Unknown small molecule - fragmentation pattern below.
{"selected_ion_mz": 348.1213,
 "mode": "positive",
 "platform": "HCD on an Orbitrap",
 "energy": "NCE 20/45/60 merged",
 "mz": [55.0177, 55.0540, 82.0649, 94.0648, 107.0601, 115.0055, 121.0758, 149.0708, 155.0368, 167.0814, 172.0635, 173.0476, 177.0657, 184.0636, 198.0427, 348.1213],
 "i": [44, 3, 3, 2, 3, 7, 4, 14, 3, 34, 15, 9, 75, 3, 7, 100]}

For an [M+H]+ ion, the uncharged species has mass 348.1213 - 1.0073 = 347.1140 Da.
Of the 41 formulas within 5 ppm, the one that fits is C16H18ClN5O2 (-2.5 ppm, RDBE 10).
Interpretation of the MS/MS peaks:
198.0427 C8H9ClN3O+, loss of C8H10N2O
177.0657 C9H9N2O2+, loss of C7H10ClN3
172.0635 C7H11ClN3+, loss of C9H8N2O2
149.0708 C8H9N2O+, loss of C8H10ClN3O
121.0758 C7H9N2+, loss of C9H10ClN3O2
115.0055 C4H4ClN2+, loss of C12H15N3O2
55.0177 C3H3O+, loss of C13H16ClN5O
Observed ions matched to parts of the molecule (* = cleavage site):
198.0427 *C(=O)N1CC(Cn2cc(Cl)cn2)C1
177.0657 *C(=O)Cn1cnc(C2CC2)cc1=O
172.0635 *N1CC(Cn2cc(Cl)cn2)C1
149.0708 *Cn1cnc(C2CC2)cc1=O
Solution: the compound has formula C16H18ClN5O2 and SMILES O=C(Cn1cnc(C2CC2)cc1=O)N1CC(Cn2cc(Cl)cn2)C1.
